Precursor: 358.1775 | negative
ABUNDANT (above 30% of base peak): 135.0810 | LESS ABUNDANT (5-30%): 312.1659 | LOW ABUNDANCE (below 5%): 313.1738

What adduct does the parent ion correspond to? [M+HCOO]-
Formulas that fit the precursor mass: C18H23N3O2 (+0.9 ppm), C16H28NO3P (-4.4 ppm), C11H28N3O5P (+8.4 ppm); 26 CHNOPSFCl formulas within 10 ppm
Best-fit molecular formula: C18H23N3O2
Assign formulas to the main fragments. 135.0810 C9H11O-
Inferred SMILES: CC(C)c1ccccc1OCCNC(=O)NCc1cccnc1
Compound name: 3-{2-[2-(propan-2-yl)phenoxy]ethyl}-1-[(pyridin-3-yl)methyl]urea
MS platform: Bruker timsTOF Pro 2
Energy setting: 20 eV
Collision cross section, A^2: 204.9
